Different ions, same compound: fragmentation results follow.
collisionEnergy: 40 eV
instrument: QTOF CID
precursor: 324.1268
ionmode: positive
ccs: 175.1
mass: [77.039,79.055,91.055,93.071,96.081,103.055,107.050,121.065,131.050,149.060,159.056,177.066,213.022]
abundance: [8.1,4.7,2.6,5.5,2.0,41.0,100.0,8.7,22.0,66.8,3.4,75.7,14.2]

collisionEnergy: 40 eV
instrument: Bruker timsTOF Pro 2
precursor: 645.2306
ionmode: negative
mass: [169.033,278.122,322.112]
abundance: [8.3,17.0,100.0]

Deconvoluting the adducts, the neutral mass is 323.1195 from 324.1268 as [M+H]+, 323.1189 from 645.2306 as [2M-H]-.
formula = C16H21NO4S
fragments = from the [M+H]+ precursor, 213.022 C9H9O4S+; 149.060 C9H9O2+; 131.050 C9H7O+; 121.065 C8H9O+; 103.055 C8H7+
smiles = CC1=C(C)CN(S(=O)(=O)c2ccc(CCC(=O)O)cc2)CC1
